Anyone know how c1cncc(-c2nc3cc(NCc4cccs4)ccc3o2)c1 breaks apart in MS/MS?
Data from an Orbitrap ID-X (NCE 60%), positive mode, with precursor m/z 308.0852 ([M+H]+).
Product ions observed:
53.0383 28
79.0412 30 C5H5N+
97.0102 999 C5H5S+
105.0443 43 C6H5N2+
107.0361 66
211.0741 271 C12H9N3O+
